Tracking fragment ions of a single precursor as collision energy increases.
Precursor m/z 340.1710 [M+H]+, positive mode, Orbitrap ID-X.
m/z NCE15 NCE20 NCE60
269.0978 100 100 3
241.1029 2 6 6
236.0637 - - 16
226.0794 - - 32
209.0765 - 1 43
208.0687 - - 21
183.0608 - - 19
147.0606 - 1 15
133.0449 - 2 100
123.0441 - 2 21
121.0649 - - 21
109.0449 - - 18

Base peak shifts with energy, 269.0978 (C17H14FO2+) first, then 133.0449 (C9H6F+) at the top of the ramp.
FRAGMENTS	269.0978 C17H14FO2+; 236.0637 C16H9FO+; 226.0794 C15H11FO+; 209.0765 C15H10F+; 208.0687 C15H9F+; 183.0608 C13H8F+; 147.0606 C10H8F+; 133.0449 C9H6F+
FORMULA	C21H22FNO2
SMILES	COc1ccc2c(c1)C(c1ccc(F)cc1)=C(CN1CCCC1)CO2
